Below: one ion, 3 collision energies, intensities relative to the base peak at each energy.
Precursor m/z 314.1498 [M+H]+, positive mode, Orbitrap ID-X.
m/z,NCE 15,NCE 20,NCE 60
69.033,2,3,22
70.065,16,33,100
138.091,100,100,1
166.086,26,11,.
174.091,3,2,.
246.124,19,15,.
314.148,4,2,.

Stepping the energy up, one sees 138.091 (C8H12NO+) lose its lead to 70.065 (C4H8N+).
Annotate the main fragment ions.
246.124 C13H16N3O2+, 138.091 C8H12NO+, 70.065 C4H8N+, 69.033 C4H5O+
Give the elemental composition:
C17H19N3O3
Suggested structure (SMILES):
COc1ccc(-c2noc(C3CCCN3C(=O)C3CC3)n2)cc1
What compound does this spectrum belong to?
5-(1-CYCLOPROPANECARBONYLPYRROLIDIN-2-YL)-3-(4-METHOXYPHENYL)-1,2,4-OXADIAZOLE
